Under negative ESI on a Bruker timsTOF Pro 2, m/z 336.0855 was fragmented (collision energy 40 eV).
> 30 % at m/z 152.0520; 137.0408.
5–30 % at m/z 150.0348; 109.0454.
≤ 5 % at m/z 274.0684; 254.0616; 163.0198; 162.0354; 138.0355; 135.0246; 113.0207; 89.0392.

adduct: [M-H]-
formula: C17H14F3NO3
fragments: 274.0684 C15H10F2NO2-; 152.0520 C8H7FNO-; 138.0355 C7H5FNO-; 137.0408 C8H6FO-; 109.0454 C7H6F-; 89.0392 C7H5-
smiles: Cc1c(F)cccc1C(=O)NC(CC(=O)O)c1ccc(F)cc1F
